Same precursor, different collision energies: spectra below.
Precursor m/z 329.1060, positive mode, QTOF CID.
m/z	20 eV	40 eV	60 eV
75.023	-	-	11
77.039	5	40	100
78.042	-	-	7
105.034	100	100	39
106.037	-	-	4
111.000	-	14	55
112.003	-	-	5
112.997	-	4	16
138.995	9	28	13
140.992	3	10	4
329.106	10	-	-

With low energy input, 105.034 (C7H5O+) is the prominent product ion; with high energy input, 77.039 (C6H5+) is.
The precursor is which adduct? [M+H]+. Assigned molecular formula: C18H17ClN2O2. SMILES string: O=C(c1ccccc1)N1CCN(C(=O)c2cccc(Cl)c2)CC1.
